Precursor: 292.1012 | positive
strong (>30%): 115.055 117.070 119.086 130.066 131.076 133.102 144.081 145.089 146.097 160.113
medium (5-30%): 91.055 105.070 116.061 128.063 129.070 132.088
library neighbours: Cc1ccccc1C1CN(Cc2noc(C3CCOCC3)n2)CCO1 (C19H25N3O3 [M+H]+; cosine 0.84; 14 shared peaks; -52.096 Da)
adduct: [M+H]+
candidate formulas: C15H17NO3S (+3.5 ppm), C10H21ClF2NO2P (-9.4 ppm), C11H21Cl2F2NO (-10.0 ppm); 33 CHNOPSFCl formulas within 10 ppm
formula: C15H17NO3S
groups: sulfonamide, benzene ring, furan
smiles: S(=O)(=O)(c1ccco1)N1CCc2c(C)cc(C)cc2C1
instrument: Bruker timsTOF Pro 2
collision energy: 60 eV
ccs: 163.8
